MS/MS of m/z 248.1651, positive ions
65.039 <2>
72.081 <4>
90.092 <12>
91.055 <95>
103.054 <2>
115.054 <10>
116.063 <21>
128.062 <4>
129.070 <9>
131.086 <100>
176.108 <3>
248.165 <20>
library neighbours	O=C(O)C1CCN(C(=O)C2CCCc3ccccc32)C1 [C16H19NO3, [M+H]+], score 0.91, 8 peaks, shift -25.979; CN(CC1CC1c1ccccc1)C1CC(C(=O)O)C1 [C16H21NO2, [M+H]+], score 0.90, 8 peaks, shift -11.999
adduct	[M+H]+
formula	C15H21NO2
fragments	131.086 C10H11+, 129.070 C10H9+, 128.062 C10H8+, 116.063 C9H8+, 115.054 C9H7+, 91.055 C7H7+, 90.092 C4H12NO+, 72.081 C4H10N+
diagnostic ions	91.055 = benzyl/tropylium
smiles	CCC(CO)NC(=O)C(c1ccccc1)C1CC1
instrument	Bruker timsTOF Pro 2
collision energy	20/40/60 eV combined
ccs	157.5
